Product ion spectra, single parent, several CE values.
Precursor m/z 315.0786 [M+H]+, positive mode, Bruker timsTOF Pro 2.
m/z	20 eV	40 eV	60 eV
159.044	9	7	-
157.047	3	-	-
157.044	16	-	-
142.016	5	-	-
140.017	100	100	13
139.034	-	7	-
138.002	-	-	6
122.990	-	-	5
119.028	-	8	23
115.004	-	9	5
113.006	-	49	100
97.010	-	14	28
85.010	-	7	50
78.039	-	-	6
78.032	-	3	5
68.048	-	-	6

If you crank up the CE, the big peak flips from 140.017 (C6H6NOS+) to 113.006 (C5H5OS+).
Q: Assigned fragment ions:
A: 140.017 C6H6NOS+, 113.006 C5H5OS+, 97.010 C5H5S+, 85.010 C4H5S+
Q: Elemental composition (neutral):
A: C14H13F3N2OS
Q: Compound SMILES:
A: CC(NCc1cc(C(N)=O)cs1)c1cc(F)c(F)c(F)c1
